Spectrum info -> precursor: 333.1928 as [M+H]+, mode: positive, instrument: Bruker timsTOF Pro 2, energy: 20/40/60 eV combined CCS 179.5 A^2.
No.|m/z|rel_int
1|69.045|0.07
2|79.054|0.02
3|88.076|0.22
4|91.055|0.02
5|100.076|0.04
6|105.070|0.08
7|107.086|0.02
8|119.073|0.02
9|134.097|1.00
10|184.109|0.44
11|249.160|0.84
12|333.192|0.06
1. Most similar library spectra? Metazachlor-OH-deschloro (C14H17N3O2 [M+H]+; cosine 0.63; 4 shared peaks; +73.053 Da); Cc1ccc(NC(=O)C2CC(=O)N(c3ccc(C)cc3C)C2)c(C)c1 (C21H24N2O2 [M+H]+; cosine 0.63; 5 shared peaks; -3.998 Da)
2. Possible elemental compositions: C17H24N4O3 (+2.1 ppm), C12H25ClN8O (+4.6 ppm), C10H21FN10O2 (+6.7 ppm); 24 CHNOPSFCl formulas within 10 ppm
3. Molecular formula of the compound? C17H24N4O3
4. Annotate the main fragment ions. 249.160 C14H21N2O2+; 184.109 C8H14N3O2+; 134.097 C9H12N+; 105.070 C8H9+; 100.076 C5H10NO+; 88.076 C4H10NO+; 69.045 C3H5N2+
5. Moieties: amide; methoxy; tertiary amine; benzene ring
6. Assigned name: N-(2,3-dimethylphenyl)-2-[(2-methoxyethyl)[(3-methyl-1,2,4-oxadiazol-5-yl)methyl]amino]acetamide
7. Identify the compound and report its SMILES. COCCN(CC(=O)Nc1cccc(C)c1C)Cc1nc(C)no1
